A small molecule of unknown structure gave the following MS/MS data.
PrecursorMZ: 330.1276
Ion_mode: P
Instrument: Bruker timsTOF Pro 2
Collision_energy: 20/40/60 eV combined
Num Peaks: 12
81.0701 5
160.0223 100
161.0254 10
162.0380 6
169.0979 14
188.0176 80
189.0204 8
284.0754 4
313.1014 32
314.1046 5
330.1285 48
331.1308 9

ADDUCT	[M+H]+
NEUTRAL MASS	329.1198
PRECURSOR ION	C17H20N3O2S+
FRAGMENTS	313.1014 C17H17N2O2S+, 284.0754 C16H14NO2S+, 188.0176 C10H6NOS+, 169.0979 C8H13N2O2+, 162.0380 C9H8NS+, 160.0223 C9H6NS+, 81.0701 C6H9+
NEUTRAL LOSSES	H3N (ammonia) to 313.1014
FORMULA	C17H19N3O2S
RDBE	10
GROUPS	amide; benzene ring; piperidine; thiazole
SMILES	n1cc(C(=O)N2CC(C(N)=O)CCC2C)sc1-c1ccccc1
